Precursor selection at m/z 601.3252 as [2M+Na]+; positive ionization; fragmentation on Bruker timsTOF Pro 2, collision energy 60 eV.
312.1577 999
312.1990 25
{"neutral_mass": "289.1678", "formula": "C17H23NO3", "precursor_ion": "C34H46N2NaO6+"}
